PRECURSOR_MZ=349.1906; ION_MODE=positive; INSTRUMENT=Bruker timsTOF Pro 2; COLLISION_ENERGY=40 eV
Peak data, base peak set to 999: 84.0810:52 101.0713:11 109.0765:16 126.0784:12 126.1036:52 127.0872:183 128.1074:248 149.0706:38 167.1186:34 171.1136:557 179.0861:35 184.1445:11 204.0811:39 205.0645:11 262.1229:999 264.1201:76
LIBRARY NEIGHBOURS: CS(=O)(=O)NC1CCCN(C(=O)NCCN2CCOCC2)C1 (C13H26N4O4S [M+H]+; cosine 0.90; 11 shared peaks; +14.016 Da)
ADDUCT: [M+H]+
CANDIDATE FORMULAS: C14H28N4O4S (+0.6 ppm), C14H26ClFN6O (-2.1 ppm), C15H29F4O2P (-2.3 ppm), C10H27F2N6O3P (-4.9 ppm), C18H20N8 (+6.4 ppm); 40 CHNOPSFCl formulas within 10 ppm
FORMULA: C14H28N4O4S
PRECURSOR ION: C14H29N4O4S+
FRAGMENTS: 262.1229 C10H20N3O3S+; 171.1136 C8H15N2O2+; 128.1074 C7H14NO+
NEUTRAL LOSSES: C4H9NO (morpholine) to 262.1229
SMILES: CC(CN1CCOCC1)NC(=O)N1CCCC(NS(C)(=O)=O)C1
